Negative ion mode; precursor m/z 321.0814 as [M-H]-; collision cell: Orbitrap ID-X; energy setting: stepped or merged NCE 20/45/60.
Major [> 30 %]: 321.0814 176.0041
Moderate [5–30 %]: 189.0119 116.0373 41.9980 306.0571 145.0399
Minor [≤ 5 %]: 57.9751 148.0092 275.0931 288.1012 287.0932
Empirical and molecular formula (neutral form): C17H14N4OS. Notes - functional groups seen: thioether, benzene ring, imidazole, pyrimidine. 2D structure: Cn1c(CSc2nc(=O)c3ccccc3[nH]2)nc2ccccc21.
